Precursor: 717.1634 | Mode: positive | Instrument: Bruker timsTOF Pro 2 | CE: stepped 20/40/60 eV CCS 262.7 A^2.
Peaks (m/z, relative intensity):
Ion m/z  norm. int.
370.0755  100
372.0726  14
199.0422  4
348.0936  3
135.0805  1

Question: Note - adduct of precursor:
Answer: [2M+Na]+
Question: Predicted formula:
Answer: C14H21NO5S2
Question: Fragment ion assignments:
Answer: 370.0755 C14H21NNaO5S2+, 199.0422 C9H11O3S+
Question: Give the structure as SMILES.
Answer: COc1cc(C)c(S(=O)(=O)NCC2(S(C)(=O)=O)CC2)cc1C
